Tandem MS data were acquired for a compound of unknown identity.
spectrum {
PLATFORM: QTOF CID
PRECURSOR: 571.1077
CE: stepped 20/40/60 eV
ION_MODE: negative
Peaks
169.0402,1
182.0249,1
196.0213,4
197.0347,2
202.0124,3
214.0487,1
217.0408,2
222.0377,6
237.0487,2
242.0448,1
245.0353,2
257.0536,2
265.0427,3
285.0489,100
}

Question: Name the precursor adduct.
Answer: [2M-H]-
Question: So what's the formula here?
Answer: C12H9F3N2O3
Question: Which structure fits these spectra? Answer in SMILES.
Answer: O=C(Cc1ccon1)Nc1ccc(O)c(C(F)(F)F)c1
